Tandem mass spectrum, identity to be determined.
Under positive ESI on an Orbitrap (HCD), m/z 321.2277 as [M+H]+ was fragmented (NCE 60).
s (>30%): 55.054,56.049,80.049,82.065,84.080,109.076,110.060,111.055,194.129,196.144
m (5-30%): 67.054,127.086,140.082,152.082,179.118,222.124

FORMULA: C17H28N4O2
GROUPS: urea, piperidine
SMILES: CC(C)c1nnc(C2CCN(C(=O)NC3CCCCC3)CC2)o1
